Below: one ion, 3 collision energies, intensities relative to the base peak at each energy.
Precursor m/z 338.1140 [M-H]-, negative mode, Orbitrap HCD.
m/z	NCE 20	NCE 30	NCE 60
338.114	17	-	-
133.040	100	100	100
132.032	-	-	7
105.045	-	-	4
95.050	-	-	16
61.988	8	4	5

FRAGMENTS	95.050 C6H7O-
FORMULA	C18H17N3O4
SMILES	COC(=O)c1ccc(C(=O)NCCn2cc(-c3ccco3)cn2)cc1
